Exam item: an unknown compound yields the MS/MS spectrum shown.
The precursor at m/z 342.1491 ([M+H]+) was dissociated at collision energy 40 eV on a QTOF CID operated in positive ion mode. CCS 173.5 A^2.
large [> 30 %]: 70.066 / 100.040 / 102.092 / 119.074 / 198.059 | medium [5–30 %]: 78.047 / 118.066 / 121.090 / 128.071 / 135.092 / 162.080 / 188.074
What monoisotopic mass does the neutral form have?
341.1409
Major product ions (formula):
198.059 C9H12NO2S+; 119.074 C8H9N+; 102.092 C5H12NO+; 100.040 C4H6NO2+; 70.066 C4H8N+
What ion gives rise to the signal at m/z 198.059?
C9H12NO2S+
Motif-indicating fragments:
70.066 = pyrrolinium (proline/pyrrolidine immonium)
State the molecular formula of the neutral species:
C15H23N3O4S
Predicted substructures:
methoxy; aniline nitrogen; sulfonamide; urea; benzene ring; pyrrolidine
Compound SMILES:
COC1CCN(C(=O)NCc2cccc(N(C)S(C)(=O)=O)c2)C1
